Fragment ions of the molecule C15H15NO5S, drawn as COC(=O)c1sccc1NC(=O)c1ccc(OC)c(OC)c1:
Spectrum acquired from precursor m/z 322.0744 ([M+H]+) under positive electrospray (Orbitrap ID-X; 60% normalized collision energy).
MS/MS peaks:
- Medium: 137.0592 [C8H9O2+] / 122.0358 [C7H6O2+] / 121.0280 [C7H5O2+] / 109.0644 [C7H9O+] / 94.0409 [C6H6O+] / 94.0286 / 91.0541 [C7H7+] / 81.0696 [C6H9+] / 66.0460 / 53.0384
- Strong: 165.0542 [C9H9O3+] / 155.0697 / 95.0487 [C6H7O+] / 79.0538 [C6H7+]
